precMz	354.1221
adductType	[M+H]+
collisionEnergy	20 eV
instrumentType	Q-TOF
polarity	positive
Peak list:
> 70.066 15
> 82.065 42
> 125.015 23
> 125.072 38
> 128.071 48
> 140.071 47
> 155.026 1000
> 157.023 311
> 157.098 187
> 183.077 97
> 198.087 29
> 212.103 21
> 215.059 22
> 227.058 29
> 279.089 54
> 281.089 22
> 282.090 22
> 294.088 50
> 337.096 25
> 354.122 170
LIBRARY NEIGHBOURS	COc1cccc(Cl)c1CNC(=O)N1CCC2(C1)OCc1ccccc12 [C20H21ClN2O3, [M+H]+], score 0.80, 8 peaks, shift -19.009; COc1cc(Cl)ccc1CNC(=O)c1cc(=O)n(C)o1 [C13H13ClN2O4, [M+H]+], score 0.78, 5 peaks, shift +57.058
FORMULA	C16H20ClN3O4
RDBE	8
SMILES	c1(Cl)ccc(OC)c(CNC(=O)N2CCC3(CC2)NC(=O)CO3)c1
